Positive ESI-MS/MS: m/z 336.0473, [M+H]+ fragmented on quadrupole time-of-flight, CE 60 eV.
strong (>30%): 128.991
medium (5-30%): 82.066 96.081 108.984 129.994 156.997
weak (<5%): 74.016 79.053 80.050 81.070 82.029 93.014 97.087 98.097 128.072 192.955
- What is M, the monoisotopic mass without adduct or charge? 335.0394
- Calculated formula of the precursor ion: C13H16ClFNO4S+
- Determine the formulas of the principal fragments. 128.991 C6H3ClF+; 108.984 C6H2Cl+; 96.081 C6H10N+
- Peak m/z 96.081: C6H10N+
- Which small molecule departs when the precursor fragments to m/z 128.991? C7H13NO4S
- Which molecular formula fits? C13H15ClFNO4S
- Unsaturation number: 6
- Which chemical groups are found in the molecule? carboxylic acid; sulfonamide; benzene ring; piperidine; aryl fluoride; aryl chloride
- Molecular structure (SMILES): CC1CN(S(=O)(=O)c2cc(F)cc(Cl)c2)CCC1C(=O)O
